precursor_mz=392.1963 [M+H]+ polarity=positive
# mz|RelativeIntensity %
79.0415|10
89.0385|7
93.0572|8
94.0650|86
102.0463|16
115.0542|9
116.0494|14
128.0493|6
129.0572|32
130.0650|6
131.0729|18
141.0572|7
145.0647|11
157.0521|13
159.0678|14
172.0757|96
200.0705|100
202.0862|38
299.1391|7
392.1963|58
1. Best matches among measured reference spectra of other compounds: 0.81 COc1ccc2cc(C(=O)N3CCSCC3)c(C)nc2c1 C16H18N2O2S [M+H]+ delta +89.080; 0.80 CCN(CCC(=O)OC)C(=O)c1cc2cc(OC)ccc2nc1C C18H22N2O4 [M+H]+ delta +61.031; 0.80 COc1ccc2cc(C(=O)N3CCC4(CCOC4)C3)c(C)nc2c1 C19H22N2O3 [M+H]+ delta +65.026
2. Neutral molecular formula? C23H25N3O3
3. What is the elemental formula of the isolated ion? C23H26N3O3+
4. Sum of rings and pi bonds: 13
5. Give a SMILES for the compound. COc1ccc2cc(C(=O)N3CCC(O)(Cc4ccncc4)CC3)c(C)nc2c1
6. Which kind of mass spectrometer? Orbitrap ID-X, MSn scans merged into one pseudo-MS2
7. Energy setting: NCE 20/40/45/60 merged
